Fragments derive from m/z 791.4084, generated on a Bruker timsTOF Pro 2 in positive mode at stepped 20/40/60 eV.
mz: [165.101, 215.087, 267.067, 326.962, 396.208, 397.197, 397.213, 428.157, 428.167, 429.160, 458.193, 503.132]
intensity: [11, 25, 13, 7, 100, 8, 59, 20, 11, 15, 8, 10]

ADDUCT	[2M+H]+
FORMULA	C23H26FN3O2
FRAGMENTS	396.208 C23H27FN3O2+; 165.101 C9H13N2O+
SMILES	OC1CC(Cn2ccnc2)CC1NCc1ccc(OCc2ccccc2F)cc1
